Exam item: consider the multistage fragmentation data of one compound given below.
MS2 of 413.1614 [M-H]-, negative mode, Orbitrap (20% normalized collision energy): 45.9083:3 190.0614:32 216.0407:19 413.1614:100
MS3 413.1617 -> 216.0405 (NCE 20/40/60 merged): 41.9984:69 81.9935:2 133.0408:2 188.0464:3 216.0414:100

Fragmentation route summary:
C24H21N4O3- -(C14H15N)-> C10H6N3O3-
Provide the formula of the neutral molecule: C24H22N4O3. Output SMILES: Cc1ccc(-c2cccc(CNC(=O)Nc3cccc(N4C(=O)CNC4=O)c3)c2)cc1.
